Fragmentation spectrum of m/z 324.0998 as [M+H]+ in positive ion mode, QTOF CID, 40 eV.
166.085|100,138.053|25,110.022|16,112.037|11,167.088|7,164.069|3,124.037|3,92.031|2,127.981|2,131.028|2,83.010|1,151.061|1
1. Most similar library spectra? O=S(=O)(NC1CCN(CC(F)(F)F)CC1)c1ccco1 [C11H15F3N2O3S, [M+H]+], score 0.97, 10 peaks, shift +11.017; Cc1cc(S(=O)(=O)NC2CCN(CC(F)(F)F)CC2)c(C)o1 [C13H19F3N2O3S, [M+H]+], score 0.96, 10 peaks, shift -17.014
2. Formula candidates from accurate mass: C14H14FN3O5 (+2.4 ppm), C12H16F3N3O2S (+3.1 ppm), C12H19F2N3OS2 (-3.8 ppm), C9H15ClFN7O3 (+5.0 ppm), C12H22NO5PS (-9.6 ppm); 63 CHNOPSFCl formulas within 10 ppm
3. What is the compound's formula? C12H16F3N3O2S
4. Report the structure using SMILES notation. CN(C(=O)c1csc(=O)[nH]1)C1CCN(CC(F)(F)F)CC1
